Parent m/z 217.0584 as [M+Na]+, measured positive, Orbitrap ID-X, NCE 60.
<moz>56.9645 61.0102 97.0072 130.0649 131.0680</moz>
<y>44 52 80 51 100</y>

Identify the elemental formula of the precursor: C9H10N2NaO3+. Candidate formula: C9H10N2O3. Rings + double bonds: 6. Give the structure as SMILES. CN(C)C(=O)c1cccc(C(=O)O)n1. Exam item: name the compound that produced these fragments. 6-(dimethylcarbamoyl)pyridine-2-carboxylic acid.
